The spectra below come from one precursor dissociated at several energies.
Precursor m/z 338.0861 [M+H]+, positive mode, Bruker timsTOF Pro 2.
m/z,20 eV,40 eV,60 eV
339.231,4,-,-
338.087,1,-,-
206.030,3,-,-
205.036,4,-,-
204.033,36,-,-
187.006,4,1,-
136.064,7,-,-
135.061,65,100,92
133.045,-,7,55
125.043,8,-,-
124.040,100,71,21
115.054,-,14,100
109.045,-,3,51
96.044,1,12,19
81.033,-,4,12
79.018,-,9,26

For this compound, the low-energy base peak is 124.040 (C6H6NO2+) and the high-energy base peak is 115.054 (C9H7+).
FRAGMENTS	204.033 C7H10NO4S+, 135.061 C9H8F+, 133.045 C9H6F+, 124.040 C6H6NO2+, 115.054 C9H7+, 109.045 C7H6F+, 96.044 C5H6NO+, 81.033 C5H5O+
FORMULA	C16H16FNO4S
SMILES	c1(C(=O)NC2CCc3c(F)cccc32)ccc(CS(C)(=O)=O)o1
